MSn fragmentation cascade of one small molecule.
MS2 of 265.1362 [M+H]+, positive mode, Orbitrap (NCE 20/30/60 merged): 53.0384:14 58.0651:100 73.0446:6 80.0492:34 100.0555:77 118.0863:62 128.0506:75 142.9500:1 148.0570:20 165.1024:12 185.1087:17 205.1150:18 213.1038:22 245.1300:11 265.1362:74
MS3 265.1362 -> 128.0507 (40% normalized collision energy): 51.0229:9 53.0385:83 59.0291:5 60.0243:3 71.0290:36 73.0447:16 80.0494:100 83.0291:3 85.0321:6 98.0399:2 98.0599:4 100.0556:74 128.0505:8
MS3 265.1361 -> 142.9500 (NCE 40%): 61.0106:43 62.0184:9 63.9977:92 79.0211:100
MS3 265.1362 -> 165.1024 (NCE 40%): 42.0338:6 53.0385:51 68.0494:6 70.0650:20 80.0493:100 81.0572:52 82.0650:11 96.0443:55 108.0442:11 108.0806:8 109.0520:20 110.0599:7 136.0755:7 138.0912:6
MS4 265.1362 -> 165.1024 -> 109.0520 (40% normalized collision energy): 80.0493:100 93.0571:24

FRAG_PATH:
C11H19F2N2O3+ -(C5H12FNO2)-> C6H7FNO+
C11H19F2N2O3+ -(C2H6F2O2)-> C9H13N2O+ -(C3H6N)-> C6H7NO+
{"formula": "C11H18F2N2O3", "smiles": "C(=O)(NC(CC)C(=O)OC)C1CCNCC1(F)F"}
